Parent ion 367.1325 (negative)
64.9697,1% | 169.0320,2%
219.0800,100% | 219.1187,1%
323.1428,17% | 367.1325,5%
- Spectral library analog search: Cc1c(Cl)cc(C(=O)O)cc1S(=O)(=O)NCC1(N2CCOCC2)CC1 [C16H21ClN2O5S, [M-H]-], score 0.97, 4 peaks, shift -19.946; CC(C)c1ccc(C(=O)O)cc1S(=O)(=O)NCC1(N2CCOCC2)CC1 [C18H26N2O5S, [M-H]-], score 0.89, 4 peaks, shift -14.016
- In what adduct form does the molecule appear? [M-H]-
- Neutral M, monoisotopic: 368.1406
- Possible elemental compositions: C15H26FO7P (-0.7 ppm), C17H24N2O5S (-2.2 ppm), C23H22F2S (-3.4 ppm), C10H24N8O3S2 (-4.1 ppm); 48 CHNOPSFCl formulas within 5 ppm
- Give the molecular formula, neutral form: C17H24N2O5S
- Detected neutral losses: CO2 (carbon dioxide) to 323.1428
- Enter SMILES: Cc1cc(S(=O)(=O)N2CCC3OCCN(C)C3C2)cc(C(=O)O)c1C
- What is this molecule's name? 2,3-dimethyl-5-({4-methyl-octahydro-2H-pyrido[4,3-b][1,4]oxazin-6-yl}sulfonyl)benzoic acid
- Instrument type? Orbitrap ID-X
- Collision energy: NCE 30%
